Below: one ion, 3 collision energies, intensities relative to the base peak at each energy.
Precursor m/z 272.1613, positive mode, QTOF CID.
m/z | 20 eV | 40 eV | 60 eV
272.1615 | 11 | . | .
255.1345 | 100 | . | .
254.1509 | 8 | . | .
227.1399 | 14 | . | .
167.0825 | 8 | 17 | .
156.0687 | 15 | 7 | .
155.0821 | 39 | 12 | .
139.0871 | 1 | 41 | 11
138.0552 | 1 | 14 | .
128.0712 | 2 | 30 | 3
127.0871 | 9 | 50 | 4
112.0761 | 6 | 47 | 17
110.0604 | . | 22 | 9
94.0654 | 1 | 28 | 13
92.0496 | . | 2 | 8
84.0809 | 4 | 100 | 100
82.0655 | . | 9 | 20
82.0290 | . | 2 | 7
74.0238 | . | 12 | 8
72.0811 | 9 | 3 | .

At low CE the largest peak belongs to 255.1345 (C12H19N2O4+); by high CE, 84.0809 (C5H10N+) is largest.
Q: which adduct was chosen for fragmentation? [M+H]+. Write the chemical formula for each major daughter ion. 255.1345 C12H19N2O4+, 227.1399 C11H19N2O3+, 167.0825 C8H11N2O2+, 155.0821 C7H11N2O2+, 139.0871 C7H11N2O+, 138.0552 C7H8NO2+, 128.0712 C6H10NO2+, 127.0871 C6H11N2O+. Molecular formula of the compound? C12H21N3O4. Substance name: 2-[1-(1-carbamoylpiperidin-3-yl)-N-(propan-2-yl)formamido]acetic acid. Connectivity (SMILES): C1C(C(=O)N(CC(=O)O)C(C)C)CCCN1C(N)=O.
